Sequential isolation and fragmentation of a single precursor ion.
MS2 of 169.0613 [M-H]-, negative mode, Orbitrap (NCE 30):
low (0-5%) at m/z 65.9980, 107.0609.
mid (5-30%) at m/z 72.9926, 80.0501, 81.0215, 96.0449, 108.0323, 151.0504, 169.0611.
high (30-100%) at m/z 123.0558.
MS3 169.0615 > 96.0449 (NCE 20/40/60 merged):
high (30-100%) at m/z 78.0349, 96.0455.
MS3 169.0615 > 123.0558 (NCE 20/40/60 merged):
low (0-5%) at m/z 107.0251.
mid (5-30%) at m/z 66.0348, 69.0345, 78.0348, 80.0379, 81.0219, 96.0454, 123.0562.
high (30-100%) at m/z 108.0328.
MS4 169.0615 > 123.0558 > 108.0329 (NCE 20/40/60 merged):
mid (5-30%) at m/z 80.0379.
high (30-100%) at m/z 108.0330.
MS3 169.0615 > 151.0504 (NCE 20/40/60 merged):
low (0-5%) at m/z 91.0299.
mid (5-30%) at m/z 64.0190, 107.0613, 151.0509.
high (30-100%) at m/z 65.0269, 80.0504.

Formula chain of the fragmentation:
C7H9N2O3- -(C2H3NO2)-> C5H6NO-
C7H9N2O3- -(CH2O2)-> C6H7N2O- -(CH3)-> C5H4N2O-
C7H9N2O3- -(H2O)-> C7H7N2O2-
Q: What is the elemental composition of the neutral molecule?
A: C7H10N2O3
Q: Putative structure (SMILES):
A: n1cc(CC(O)C(=O)O)cn1C
